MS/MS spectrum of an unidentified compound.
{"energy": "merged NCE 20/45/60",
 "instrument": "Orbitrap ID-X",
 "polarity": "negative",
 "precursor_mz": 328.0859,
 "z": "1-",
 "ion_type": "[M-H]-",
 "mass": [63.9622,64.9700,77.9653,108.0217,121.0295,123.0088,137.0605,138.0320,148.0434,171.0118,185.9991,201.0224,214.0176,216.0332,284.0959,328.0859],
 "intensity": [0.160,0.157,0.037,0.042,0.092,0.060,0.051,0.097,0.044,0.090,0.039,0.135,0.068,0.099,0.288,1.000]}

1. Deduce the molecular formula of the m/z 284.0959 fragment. C13H18NO4S-
2. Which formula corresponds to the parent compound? C14H19NO6S
3. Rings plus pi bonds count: 6
4. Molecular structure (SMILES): COc1ccc(S(=O)(=O)N2CCC(C(=O)O)CC2)c(OC)c1
